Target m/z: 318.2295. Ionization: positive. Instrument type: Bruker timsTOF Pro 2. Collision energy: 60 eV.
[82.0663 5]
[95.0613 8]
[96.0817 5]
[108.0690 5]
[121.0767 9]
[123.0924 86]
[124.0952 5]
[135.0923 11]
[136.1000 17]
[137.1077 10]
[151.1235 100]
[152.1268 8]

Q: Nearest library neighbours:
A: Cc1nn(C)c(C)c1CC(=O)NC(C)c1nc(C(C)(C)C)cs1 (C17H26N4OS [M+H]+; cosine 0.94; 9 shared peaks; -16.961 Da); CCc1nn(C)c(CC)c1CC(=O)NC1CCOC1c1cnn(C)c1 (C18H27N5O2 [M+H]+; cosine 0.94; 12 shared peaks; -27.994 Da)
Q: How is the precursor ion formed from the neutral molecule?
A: [M+H]+
Q: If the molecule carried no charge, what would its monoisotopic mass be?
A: 317.2216
Q: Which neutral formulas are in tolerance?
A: C14H28FN5O2 (-1.5 ppm), C17H27N5O (+2.1 ppm), C15H32N3O2P (-3.1 ppm), C17H35NS2 (+3.6 ppm), C14H31N5OS (-8.5 ppm); 8 CHNOPSFCl formulas within 10 ppm
Q: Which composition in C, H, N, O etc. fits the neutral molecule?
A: C17H27N5O
Q: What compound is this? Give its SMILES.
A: CCc1nn(C)c(CC)c1CC(=O)NC(C)c1cnn(C)c1C
Q: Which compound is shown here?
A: 2-(3,5-diethyl-1-methyl-1H-pyrazol-4-yl)-N-[1-(1,5-dimethyl-1H-pyrazol-4-yl)ethyl]acetamide
